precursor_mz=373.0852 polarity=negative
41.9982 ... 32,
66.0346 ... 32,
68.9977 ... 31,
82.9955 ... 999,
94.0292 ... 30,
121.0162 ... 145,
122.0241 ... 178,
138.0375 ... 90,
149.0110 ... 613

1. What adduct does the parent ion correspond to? [M-H]-
2. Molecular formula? C18H18N2O5S
3. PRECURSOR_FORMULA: C18H17N2O5S-
4. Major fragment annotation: 149.0110 C7H3NO3-; 138.0375 C7H8NS-; 122.0241 C6H4NO2-; 121.0162 C6H3NO2-; 82.9955 C4H3S-
5. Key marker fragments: 41.9982 = cyanate
6. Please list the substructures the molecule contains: amide, lactam, benzene ring, morpholine, thiophene
7. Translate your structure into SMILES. O=C(Nc1ccc2c(c1)OCCO2)C1COCC(=O)N1Cc1cccs1
8. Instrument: Orbitrap ID-X
9. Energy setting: 60% (normalized)
